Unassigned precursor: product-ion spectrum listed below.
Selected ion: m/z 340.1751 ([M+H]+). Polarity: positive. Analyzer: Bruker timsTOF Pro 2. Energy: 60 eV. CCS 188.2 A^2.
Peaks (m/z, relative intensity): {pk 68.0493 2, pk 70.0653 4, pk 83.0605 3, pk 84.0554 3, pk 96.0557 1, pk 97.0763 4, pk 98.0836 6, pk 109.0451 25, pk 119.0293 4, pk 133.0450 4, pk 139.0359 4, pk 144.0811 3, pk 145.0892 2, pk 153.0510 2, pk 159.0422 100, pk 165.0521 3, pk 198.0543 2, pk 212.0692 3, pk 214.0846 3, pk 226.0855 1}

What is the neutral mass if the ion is [M+H]+? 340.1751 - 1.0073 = 339.1678 Da.
Formula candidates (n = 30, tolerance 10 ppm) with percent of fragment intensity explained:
C13H21F4N5O -1.2 ppm, 85%
C16H20F3N5 +2.2 ppm, 100%
C13H24F3N5S -7.7 ppm, 83%
C15H22FN5O3 -8.4 ppm, 91%
Anyone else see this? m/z 153.0510 fits C9H7F2+ from C16H20F3N5 but nothing from C15H22FN5O3.
The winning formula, C16H20F3N5, shows a +2.2 ppm deviation and RDBE 8.
MS2 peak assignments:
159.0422 C8H6F3+, loss of C8H15N5
139.0359 C8H5F2+, loss of C8H16FN5
119.0293 C8H4F+, loss of C8H17F2N5
109.0451 C7H6F+, loss of C9H15F2N5
98.0836 C5H10N2+, loss of C11H11F3N3
97.0763 C5H9N2+, loss of C11H12F3N3
70.0653 C4H8N+, loss of C12H13F3N4
Which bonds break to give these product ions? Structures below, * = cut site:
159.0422 *Cc1ccc(C(F)(F)F)cc1
Assigned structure Cn1nncc1CN1CCN(Cc2ccc(C(F)(F)F)cc2)CC1; molecular formula C16H20F3N5.
